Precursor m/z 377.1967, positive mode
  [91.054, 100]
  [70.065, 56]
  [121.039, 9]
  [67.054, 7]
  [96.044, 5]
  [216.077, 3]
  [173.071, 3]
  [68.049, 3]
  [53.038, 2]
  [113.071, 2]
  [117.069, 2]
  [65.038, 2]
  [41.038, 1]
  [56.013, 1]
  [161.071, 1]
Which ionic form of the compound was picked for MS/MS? [M+H]+
Possible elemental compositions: C12H22F2N10O2 (-0.3 ppm), C22H24N4O2 (-1.3 ppm), C16H29ClF4N2O (-2.7 ppm), C17H27F3N4S (-3.8 ppm), C19H25FN4O3 (-4.4 ppm); 34 CHNOPSFCl formulas within 5 ppm
Molecular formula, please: C22H24N4O2
Major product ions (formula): 121.039 C6H5N2O+, 96.044 C5H6NO+, 91.054 C7H7+, 70.065 C4H8N+, 67.054 C5H7+
What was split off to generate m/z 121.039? C16H20N2O
How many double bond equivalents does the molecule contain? 13
What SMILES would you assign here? N#Cc1ccc(OC2CCN(C(=O)NC(c3ccccc3)C3CCC3)C2)nc1
What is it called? 3-[(5-cyanopyridin-2-yl)oxy]-N-[cyclobutyl(phenyl)methyl]pyrrolidine-1-carboxamide
Instrument: Orbitrap ID-X
Which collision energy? 60% (normalized)
